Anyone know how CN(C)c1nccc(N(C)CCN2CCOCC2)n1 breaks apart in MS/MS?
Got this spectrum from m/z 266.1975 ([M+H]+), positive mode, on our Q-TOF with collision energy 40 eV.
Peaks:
114.092 100 C6H12NO+
179.130 55 C9H15N4+
151.098 21 C7H11N4+
138.103 20 C7H12N3+
136.087 13 C7H10N3+
122.072 12 C6H8N3+
167.130 9 C8H15N4+
163.098 9 C8H11N4+
84.081 9 C5H10N+
123.079 7
70.066 4 C4H8N+
108.056 4 C5H6N3+
166.122 3
86.097 3 C5H12N+
164.106 3
135.079 3
